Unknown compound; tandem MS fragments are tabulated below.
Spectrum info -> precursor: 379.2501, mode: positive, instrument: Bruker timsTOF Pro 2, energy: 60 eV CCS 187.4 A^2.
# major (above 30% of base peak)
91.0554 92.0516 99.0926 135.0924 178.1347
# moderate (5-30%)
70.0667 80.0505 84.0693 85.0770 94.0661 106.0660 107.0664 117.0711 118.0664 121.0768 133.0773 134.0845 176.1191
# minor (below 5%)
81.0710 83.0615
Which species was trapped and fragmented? [M+H]+. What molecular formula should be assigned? C23H30N4O. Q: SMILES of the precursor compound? O=C(NC(c1ccccc1)C1CCCC1)N1CCN(Cc2ccccn2)CC1. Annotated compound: N-[cyclopentyl(phenyl)methyl]-4-[(pyridin-2-yl)methyl]piperazine-1-carboxamide.
